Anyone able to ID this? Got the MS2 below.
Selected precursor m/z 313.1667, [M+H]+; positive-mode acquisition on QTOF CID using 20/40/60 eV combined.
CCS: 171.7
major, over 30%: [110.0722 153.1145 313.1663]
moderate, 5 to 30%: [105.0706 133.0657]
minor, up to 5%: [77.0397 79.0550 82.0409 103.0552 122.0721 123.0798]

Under [M+H]+, neutral M equals 313.1667 - 1.0073 = 312.1594 Da.
At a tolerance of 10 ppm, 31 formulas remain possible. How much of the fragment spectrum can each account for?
C10H20N10S +0.4 ppm, 100%
C17H20N4O2 +2.6 ppm, 100%
C12H21ClN8 +5.3 ppm, 100%
C17H20N4O2 or C10H20N10S? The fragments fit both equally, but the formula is C17H20N4O2 (+2.6 ppm, RDBE 10).
Top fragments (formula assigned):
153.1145 C7H13N4+, loss of C10H8O2
133.0657 C9H9O+, loss of C8H12N4O
110.0722 C5H8N3+, loss of C12H13NO2
105.0706 C8H9+, loss of C9H12N4O2
103.0552 C8H7+, loss of C9H14N4O2
Confirmed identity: N-methyl-N-({5H,6H,7H-pyrrolo[2,1-c][1,2,4]triazol-3-yl}methyl)-3,4-dihydro-2H-1-benzopyran-4-carboxamide, C17H20N4O2, CN(Cc1nnc2n1CCC2)C(=O)C1CCOc2ccccc21
